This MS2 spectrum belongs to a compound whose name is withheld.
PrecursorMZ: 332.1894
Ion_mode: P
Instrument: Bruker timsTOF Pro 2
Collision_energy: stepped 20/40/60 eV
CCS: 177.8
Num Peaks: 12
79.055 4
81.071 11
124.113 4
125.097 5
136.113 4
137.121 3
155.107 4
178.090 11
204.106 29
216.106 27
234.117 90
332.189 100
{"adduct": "[M+H]+", "neutral_mass": "331.1817", "formula": "C16H29NO4S", "smiles": "CS(=O)(=O)C1CCCCC1NC1CCOC2(CCOCC2)C1", "name": "N-(2-methanesulfonylcyclohexyl)-1,9-dioxaspiro[5.5]undecan-4-amine"}
